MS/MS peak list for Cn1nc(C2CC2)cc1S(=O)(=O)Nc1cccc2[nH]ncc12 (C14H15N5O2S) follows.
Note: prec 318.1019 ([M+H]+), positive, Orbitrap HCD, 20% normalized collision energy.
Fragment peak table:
{81.0573, 28}, {122.0839, 23} C7H10N2+, {123.0917, 23} C7H11N2+, {132.0556, 270} C7H6N3+, {133.0634, 280} C7H7N3+, {187.0537, 188} C7H11N2O2S+, {254.1401, 363}, {318.1019, 1000} C14H16N5O2S+
